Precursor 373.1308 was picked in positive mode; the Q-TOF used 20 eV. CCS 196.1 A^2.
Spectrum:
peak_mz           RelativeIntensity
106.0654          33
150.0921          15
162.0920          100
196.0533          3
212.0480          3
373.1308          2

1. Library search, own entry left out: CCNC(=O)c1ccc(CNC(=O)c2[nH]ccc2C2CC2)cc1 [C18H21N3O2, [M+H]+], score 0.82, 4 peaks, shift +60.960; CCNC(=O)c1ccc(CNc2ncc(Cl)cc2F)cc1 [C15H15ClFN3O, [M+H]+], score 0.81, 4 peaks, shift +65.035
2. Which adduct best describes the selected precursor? [M+H]+
3. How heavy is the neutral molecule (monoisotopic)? 372.1241
4. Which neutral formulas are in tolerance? C19H21N2O4P (-1.0 ppm), C12H22ClF5N2O3 (-1.0 ppm), C20H21ClN2O3 (-1.5 ppm), C8H20F4N6O4S (+8.7 ppm); 111 CHNOPSFCl formulas within 10 ppm
5. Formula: C20H21ClN2O3
6. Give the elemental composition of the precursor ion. C20H22ClN2O3+
7. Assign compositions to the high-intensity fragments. 162.0920 C10H12NO+, 150.0921 C9H12NO+, 106.0654 C7H8N+
8. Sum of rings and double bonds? 11
9. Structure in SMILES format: CCNC(=O)c1ccc(CNC(=O)Cc2cc(Cl)cc3c2OCC3)cc1
